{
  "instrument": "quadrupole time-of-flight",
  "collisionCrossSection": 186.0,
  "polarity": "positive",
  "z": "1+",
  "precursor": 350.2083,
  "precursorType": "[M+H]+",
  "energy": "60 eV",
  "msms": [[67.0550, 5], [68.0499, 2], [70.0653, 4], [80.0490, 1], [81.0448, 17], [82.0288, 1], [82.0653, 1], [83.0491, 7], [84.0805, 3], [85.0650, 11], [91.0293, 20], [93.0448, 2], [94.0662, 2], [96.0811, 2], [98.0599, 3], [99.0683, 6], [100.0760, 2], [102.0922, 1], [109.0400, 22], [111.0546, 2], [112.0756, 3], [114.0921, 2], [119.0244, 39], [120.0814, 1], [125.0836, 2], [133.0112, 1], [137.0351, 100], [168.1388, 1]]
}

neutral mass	349.2002
precursor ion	C18H28N3O4+
fragments	137.0351 C6H5N2O2+, 119.0244 C6H3N2O+, 109.0400 C5H5N2O+, 99.0683 C5H9NO+, 91.0293 C5H3N2+, 85.0650 C5H9O+, 83.0491 C5H7O+, 81.0448 C4H5N2+
formula	C18H27N3O4
rdbe	7
groups	urea; pyridine
smiles	CCOc1ncccc1NC(=O)N(CC1CCCO1)CC1CCCO1
name	1-(2-ethoxypyridin-3-yl)-3,3-bis[(oxolan-2-yl)methyl]urea
